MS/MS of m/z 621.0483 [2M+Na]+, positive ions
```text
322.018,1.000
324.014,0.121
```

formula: C12H13NO4S2
fragments: 322.018 C12H13NNaO4S2+
instrument: Bruker timsTOF Pro 2
collision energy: 20/40/60 eV combined
ccs: 224.8
